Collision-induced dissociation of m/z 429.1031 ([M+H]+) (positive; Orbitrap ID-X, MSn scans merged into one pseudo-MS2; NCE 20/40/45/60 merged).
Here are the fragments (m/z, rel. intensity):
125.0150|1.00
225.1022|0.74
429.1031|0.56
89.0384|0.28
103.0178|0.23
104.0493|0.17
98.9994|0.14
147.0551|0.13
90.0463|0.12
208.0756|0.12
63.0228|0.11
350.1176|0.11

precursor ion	C22H22ClN2O3S+
fragments	350.1176 C21H19ClN2O+; 225.1022 C14H13N2O+; 208.0756 C14H10NO+; 125.0150 C7H6Cl+; 104.0493 C7H6N+; 103.0178 C7H3O+; 90.0463 C7H6+; 89.0384 C7H5+
formula	C22H21ClN2O3S
smiles	CS(=O)(=O)N(Cc1ccc(C(=O)NCc2ccccc2Cl)cc1)c1ccccc1
